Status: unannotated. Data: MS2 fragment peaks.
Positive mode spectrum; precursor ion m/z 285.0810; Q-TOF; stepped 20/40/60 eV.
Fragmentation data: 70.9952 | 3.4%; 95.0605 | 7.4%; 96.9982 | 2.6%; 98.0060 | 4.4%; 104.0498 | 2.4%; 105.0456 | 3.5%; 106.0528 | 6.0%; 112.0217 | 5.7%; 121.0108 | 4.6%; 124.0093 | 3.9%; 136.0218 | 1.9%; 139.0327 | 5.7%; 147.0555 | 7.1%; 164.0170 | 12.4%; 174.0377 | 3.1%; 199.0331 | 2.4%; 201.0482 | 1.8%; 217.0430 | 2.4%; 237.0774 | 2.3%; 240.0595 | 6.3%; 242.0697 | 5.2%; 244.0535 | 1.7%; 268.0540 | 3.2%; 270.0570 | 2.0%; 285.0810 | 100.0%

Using [M+H]+, the arithmetic 285.0810 - 1.0073 gives 284.0737 Da for M.
Candidate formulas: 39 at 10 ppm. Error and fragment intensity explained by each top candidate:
C14H12N4OS +1.9 ppm, 90%
C11H13FN4O2S -2.1 ppm, 74%
C12H17N2O2PS -3.9 ppm, 74%
C11H16N4OS2 -10.0 ppm, 70%
Chosen: C14H12N4OS. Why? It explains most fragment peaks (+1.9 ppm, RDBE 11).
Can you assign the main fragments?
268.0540 C14H10N3OS+, loss of ammonia (H3N)
240.0595 C13H10N3S+, loss of formamide (or NH3 + CO) (CH3NO)
Matched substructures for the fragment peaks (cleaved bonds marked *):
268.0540 *C(=O)c1cccc(-c2nc(-c3cnn(C)c3)cs2)c1
240.0595 *c1cccc(-c2nc(-c3cnn(C)c3)cs2)c1
This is 3-[4-(1-methyl-1H-pyrazol-4-yl)-1,3-thiazol-2-yl]benzamide (C14H12N4OS): c1(-c2cnn(C)c2)csc(-c2cccc(C(N)=O)c2)n1
